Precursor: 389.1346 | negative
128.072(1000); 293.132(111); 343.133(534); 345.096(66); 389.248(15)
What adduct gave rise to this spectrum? [M+HCOO]-. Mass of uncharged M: 344.1370. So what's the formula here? C16H22F2N2O2S. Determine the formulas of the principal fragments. 343.133 C16H21F2N2O2S-; 128.072 C6H10NO2-. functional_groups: amide; secondary amine; thioether; benzene ring. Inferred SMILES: CC(NCC1(C(N)=O)CCOCC1)c1ccc(SC(F)F)cc1. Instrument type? Bruker timsTOF Pro 2. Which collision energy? 20 eV. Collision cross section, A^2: 189.8.
